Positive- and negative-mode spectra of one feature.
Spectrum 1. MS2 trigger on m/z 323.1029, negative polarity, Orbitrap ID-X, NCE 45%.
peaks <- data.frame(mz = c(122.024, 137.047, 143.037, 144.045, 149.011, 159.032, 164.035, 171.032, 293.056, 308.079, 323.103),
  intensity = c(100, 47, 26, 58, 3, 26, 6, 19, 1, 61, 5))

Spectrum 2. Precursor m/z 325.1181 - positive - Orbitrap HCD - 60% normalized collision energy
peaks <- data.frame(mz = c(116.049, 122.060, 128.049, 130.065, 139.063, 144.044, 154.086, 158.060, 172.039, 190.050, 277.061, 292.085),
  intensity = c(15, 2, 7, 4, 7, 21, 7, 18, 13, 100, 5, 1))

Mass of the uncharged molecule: 324.1102 from 323.1029 as [M-H]-; 324.1108 from 325.1181 as [M+H]+.
FORMULA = C18H16N2O4
FRAGMENTS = from the [M+H]+ precursor, 172.039 C10H6NO2+; 154.086 C8H12NO2+; 144.044 C9H6NO+; 128.049 C9H6N+; 116.049 C8H6N+
SMILES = COc1ccc(NC(=O)c2c[nH]c3ccccc3c2=O)c(OC)c1
